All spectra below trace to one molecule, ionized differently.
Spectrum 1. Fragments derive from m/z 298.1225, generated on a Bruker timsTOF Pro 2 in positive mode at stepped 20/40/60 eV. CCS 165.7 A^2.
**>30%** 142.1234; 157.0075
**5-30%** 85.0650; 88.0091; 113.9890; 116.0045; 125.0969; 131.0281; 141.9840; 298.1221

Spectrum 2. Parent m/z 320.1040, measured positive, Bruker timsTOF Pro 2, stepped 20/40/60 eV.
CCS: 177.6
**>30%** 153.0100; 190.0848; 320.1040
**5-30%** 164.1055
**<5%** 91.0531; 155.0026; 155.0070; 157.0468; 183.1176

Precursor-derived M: 297.1152 from 298.1225 as [M+H]+; 297.1148 from 320.1040 as [M+Na]+.
1. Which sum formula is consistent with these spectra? C13H19N3O3S
2. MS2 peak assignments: from the [M+Na]+ precursor, 190.0848 C9H13NNaO2+; 164.1055 C8H15NNaO+; 153.0100 C4H6N2NaOS+
3. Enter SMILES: COc1cnc(NC(=O)NC2(C3CCCCO3)CC2)s1
4. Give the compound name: 1-(5-methoxy-1,3-thiazol-2-yl)-3-[1-(oxan-2-yl)cyclopropyl]urea
